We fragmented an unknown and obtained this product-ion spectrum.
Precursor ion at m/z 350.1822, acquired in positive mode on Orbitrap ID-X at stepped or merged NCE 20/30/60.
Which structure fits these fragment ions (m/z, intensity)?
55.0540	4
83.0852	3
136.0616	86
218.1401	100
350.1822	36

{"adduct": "[M+H]+", "formula": "C16H23N5O4", "name": "N6-Cyclohexyladenosine", "smiles": "OCC1OC(n2cnc3c(NC4CCCCC4)ncnc32)C(O)C1O"}
